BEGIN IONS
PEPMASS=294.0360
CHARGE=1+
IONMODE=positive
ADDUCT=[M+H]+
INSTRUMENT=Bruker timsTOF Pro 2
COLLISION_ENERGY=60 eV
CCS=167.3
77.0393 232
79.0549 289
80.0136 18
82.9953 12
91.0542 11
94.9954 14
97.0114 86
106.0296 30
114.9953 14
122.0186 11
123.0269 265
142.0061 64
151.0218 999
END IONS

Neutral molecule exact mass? 293.0277
Formulas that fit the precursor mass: C8H11ClF3NO5 (+3.2 ppm), C14H12ClNO2S (+3.4 ppm), C6H7F4N3O6 (+5.5 ppm), C10H10F3N3S2 (+6.5 ppm), C11H7F4NO4 (-8.2 ppm); 62 CHNOPSFCl formulas within 10 ppm
Molecular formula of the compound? C14H12ClNO2S
Any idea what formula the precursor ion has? C14H13ClNO2S+
Top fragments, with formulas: 151.0218 C8H7OS+; 142.0061 C6H5ClNO+; 123.0269 C7H7S+; 97.0114 C5H5S+; 77.0393 C6H5+
Can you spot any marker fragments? 77.0393 = phenyl
List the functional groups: amide; phenol; benzene ring; thiophene; aryl chloride
Any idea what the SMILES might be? c1cc(NC(=O)c2cc3c(s2)CCC3)cc(Cl)c1O
